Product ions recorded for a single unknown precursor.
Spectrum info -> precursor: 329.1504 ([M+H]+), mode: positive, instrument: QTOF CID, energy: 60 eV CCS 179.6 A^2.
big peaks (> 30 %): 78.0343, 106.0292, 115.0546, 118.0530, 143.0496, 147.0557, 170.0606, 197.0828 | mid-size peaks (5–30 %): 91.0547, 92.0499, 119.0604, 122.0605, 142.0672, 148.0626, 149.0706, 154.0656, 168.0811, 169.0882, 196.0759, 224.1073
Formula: C18H20N2O4
Smiles: CC(C)c1ccccc1OCCNC(=O)c1ccc(C(=O)O)nc1
